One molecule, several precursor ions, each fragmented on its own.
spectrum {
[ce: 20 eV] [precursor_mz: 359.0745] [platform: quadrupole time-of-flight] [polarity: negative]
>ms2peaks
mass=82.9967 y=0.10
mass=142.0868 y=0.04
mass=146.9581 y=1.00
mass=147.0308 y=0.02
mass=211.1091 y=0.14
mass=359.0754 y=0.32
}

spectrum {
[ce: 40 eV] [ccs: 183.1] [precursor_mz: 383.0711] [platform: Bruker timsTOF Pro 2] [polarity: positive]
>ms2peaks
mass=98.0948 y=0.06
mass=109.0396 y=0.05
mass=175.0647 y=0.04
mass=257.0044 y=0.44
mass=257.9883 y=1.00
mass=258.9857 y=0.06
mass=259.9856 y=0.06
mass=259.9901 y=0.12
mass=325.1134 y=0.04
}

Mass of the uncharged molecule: 360.0818 from 359.0745 as [M-H]-; 360.0819 from 383.0711 as [M+Na]+.
1. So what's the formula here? C14H20N2O5S2
2. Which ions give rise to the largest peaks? from the [M+Na]+ precursor, 257.9883 C9H8NO4S2+, 257.0044 C9H9N2O3S2+, 109.0396 C5H5N2O+, 98.0948 C6H12N+
3. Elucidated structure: CN(CC(=O)NC1(C(=O)O)CCCCC1)S(=O)(=O)c1cccs1
